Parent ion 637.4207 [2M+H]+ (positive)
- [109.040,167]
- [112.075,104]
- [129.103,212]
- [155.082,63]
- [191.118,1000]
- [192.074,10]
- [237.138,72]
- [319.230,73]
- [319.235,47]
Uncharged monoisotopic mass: 318.2056
Which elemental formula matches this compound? C17H26N4O2
Which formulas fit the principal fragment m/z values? 191.118 C11H15N2O+, 155.082 C7H11N2O2+, 129.103 C6H13N2O+, 112.075 C6H10NO+, 109.040 C5H5N2O+
What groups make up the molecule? amide; pyrrolidine; pyrazole
Structure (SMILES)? Cc1c(C(=O)N2CC(C)C(C(N)=O)C2)cnn1C1CCCCC1
Which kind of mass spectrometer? Bruker timsTOF Pro 2
Which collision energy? 60 eV
CCS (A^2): 258.3
